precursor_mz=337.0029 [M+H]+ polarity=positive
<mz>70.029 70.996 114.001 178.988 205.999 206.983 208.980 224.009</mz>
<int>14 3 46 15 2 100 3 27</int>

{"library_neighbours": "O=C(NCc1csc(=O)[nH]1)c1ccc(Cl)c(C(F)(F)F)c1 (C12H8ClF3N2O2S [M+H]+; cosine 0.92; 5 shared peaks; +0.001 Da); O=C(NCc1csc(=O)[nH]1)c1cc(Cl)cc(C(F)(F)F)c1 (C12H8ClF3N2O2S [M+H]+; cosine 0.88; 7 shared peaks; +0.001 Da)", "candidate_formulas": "C9H9ClF4N2O3S (-0.7 ppm), C14H6ClFN2O5 (+2.1 ppm), C12H8ClF3N2O2S (+2.7 ppm); 119 CHNOPSFCl formulas within 10 ppm", "formula": "C12H8ClF3N2O2S", "fragments": "224.009 C8H6ClF3NO+, 178.988 C7H3ClF3+, 114.001 C4H4NOS+", "smiles": "c1(=O)[nH]c(CNC(=O)c2ccc(C(F)(F)F)cc2Cl)cs1", "instrument": "Bruker timsTOF Pro 2", "collision_energy": "40 eV", "ccs": "174.0"}
